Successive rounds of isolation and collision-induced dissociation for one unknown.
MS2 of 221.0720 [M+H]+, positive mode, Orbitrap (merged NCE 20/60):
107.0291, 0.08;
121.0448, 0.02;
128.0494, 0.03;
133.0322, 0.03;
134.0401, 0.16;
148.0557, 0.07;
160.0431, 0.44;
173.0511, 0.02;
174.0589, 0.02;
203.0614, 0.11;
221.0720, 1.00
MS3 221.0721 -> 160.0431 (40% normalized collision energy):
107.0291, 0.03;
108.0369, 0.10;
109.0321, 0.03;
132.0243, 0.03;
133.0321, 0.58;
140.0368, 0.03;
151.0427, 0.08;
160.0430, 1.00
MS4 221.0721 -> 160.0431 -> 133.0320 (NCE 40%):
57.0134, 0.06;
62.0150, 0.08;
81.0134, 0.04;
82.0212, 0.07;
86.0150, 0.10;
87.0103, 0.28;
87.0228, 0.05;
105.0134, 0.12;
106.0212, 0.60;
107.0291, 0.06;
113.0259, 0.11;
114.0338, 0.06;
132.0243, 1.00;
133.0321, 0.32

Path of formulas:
C11H10FN2O2+ -(C2H5O2)-> C9H5FN2+ -(CHN)-> C8H4FN+
formula	C11H9FN2O2
smiles	Cc1cc(C(=O)O)nn1-c1ccc(F)cc1
